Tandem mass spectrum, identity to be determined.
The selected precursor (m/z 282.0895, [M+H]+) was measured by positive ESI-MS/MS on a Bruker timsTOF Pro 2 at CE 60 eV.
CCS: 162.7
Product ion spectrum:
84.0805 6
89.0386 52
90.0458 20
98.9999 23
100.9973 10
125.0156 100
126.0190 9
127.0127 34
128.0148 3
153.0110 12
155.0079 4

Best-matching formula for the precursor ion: C14H17ClNO3+. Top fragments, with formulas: 153.0110 C8H6ClO+, 125.0156 C7H6Cl+, 89.0386 C7H5+, 84.0805 C5H10N+. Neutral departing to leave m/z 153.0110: C6H11NO2. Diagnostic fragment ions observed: 125.0156 = chlorobenzyl. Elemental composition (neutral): C14H16ClNO3. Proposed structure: Cc1ccc(C(=O)N2CCCC2(C)C(=O)O)cc1Cl. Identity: 1-(3-chloro-4-methylbenzoyl)-2-methylpyrrolidine-2-carboxylic acid.
